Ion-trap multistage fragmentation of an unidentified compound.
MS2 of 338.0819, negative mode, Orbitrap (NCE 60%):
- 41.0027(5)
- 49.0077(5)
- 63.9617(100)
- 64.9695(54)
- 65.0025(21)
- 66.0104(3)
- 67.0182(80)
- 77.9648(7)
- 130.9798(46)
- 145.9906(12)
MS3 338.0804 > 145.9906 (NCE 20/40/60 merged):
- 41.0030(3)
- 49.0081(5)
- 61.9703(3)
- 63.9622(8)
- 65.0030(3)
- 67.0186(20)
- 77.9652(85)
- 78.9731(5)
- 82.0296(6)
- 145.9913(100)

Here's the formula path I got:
C14H16N3O5S- -(C10H12N2O2)-> C4H4NO3S-
So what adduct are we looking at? [M-H]-
Which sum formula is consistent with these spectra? C14H17N3O5S
Structure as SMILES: Cn1cc(C(=O)O)c(C2CCCN(S(=O)(=O)c3ccoc3)C2)n1
